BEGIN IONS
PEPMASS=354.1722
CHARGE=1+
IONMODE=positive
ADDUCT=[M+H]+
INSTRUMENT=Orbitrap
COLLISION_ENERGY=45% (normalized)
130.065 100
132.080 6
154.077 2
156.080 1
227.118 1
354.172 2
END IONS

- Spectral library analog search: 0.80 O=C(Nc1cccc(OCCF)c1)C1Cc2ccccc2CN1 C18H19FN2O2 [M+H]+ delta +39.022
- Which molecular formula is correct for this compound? C19H20FN5O
- Interpret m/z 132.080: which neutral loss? C10H11FN4O
- Tentative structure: c12ccccc1ccn2CC(=O)N1CCN(c2ncnc(C)c2F)CC1
